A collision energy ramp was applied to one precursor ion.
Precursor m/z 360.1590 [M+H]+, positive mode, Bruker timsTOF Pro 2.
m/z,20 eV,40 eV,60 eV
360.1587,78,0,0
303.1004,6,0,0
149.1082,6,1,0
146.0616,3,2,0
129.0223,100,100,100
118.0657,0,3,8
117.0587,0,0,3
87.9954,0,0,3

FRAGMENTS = 129.0223 C5H6ClN2+
FORMULA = C18H22ClN5O
SMILES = Cn1ncc(Cl)c1CNCC1CC(=O)N(C2CC2)C1c1cccnc1
